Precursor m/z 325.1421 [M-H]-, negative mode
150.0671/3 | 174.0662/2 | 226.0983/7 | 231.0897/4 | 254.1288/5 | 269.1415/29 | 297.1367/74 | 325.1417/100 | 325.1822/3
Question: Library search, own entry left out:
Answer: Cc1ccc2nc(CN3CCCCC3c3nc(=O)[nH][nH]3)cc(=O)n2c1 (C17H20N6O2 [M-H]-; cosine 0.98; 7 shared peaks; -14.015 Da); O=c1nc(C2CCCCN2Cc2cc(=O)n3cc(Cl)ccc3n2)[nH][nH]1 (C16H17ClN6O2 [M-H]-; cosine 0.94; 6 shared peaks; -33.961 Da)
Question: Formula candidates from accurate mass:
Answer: C16H18N6O2 (+0.8 ppm), C14H23N4O3P (-4.3 ppm), C11H24FN4O4P (-7.8 ppm); 44 CHNOPSFCl formulas within 10 ppm
Question: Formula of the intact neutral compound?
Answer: C16H18N6O2
Question: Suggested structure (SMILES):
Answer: c1ccc2nc(CN3CCCCC3c3nc(=O)[nH][nH]3)cc(=O)n2c1
Question: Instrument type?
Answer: Bruker timsTOF Pro 2
Question: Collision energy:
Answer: 20 eV
Question: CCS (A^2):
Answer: 186.0
